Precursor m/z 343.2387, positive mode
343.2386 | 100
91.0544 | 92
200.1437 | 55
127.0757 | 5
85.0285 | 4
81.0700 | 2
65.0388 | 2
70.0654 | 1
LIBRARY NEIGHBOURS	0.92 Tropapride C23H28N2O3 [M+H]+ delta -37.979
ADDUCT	[M+H]+
CANDIDATE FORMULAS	C21H30N2O2 (+2.0 ppm), C15H32F2N2O4 (-4.6 ppm), C18H34N2O2S (-7.8 ppm); 22 CHNOPSFCl formulas within 10 ppm
FORMULA	C21H30N2O2
FRAGMENTS	200.1437 C14H18N+; 127.0757 C7H11O2+; 91.0544 C7H7+
SMILES	O=C(CCC1CCCO1)NC1CC2CCC(C1)N2Cc1ccccc1
INSTRUMENT	Bruker timsTOF Pro 2
COLLISION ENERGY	stepped 20/40/60 eV
CCS	184.5
